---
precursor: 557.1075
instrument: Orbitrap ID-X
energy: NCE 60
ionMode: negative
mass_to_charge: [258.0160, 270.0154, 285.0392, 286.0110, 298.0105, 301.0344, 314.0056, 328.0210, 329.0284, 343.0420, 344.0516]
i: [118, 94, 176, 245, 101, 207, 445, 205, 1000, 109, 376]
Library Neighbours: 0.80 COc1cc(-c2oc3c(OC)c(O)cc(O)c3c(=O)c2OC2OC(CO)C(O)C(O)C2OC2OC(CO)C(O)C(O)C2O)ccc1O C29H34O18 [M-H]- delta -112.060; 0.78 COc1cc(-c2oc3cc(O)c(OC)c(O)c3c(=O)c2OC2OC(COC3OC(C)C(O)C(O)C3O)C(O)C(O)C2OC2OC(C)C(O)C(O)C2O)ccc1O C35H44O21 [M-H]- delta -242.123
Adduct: [M+Cl]-
Formula: C24H26O13
Fragments: 301.0344 C15H9O7-, 286.0110 C14H6O7-, 258.0160 C13H6O6-
Rdbe: 12
Class: Isoflavonoids / Isoflavonoid O-glycosides
Smiles: COc1cc(OC)c(-c2coc3cc(OC4OC(CO)C(O)C(O)C4O)c(OC)c(O)c3c2=O)cc1O
